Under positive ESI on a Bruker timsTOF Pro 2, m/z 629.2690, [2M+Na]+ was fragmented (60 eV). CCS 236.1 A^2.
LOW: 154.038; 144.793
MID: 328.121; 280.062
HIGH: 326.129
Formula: C16H21N3OS
Fragments: 154.038 C7H5N3Na+
Smiles: c1csc(C(C)(C)C(=O)N2CCCC(c3ccn[nH]3)C2)c1
Name: 2-methyl-1-[3-(1H-pyrazol-5-yl)piperidin-1-yl]-2-(thiophen-2-yl)propan-1-one
